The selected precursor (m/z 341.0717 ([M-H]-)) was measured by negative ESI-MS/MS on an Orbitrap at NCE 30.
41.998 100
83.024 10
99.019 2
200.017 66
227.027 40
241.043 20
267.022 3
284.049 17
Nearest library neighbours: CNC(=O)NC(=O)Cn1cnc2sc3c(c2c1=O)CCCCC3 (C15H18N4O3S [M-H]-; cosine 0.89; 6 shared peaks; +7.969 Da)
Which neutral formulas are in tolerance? C16H14N4O3S (+0.9 ppm), C9H17F3O10 (+4.7 ppm), C15H18O7S (+4.8 ppm); 52 CHNOPSFCl formulas within 5 ppm
Identify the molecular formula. C16H14N4O3S
Fragment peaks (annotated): 284.049 C14H10N3O2S-, 241.043 C13H9N2OS-, 227.027 C12H7N2OS-, 83.024 C3H3N2O-, 41.998 CNO-
If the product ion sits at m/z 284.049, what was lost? C2H3NO
Peaks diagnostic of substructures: 41.998 = cyanate
What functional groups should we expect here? amide; imide; urea; benzene ring; thiophene; pyrimidine
Structure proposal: CNC(=O)NC(=O)Cn1cnc2sc(-c3ccccc3)cc2c1=O
